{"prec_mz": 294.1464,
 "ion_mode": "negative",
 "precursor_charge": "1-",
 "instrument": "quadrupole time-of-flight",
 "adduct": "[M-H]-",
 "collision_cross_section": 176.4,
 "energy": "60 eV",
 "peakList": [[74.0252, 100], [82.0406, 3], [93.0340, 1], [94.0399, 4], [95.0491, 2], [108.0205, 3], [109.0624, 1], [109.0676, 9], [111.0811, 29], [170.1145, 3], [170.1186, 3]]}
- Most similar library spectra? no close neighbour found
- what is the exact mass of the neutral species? 295.1532
- Elemental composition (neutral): C14H21N3O4
- Which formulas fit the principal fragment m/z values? 170.1186 C9H16NO2-; 111.0811 C7H11O-; 109.0676 C7H9O-; 94.0399 C4H4N3-; 74.0252 C2H4NO2-
- Calculate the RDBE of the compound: 6
- Assigned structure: CC1CCCC(OCC(=O)Nc2ccn(CC(=O)O)n2)C1
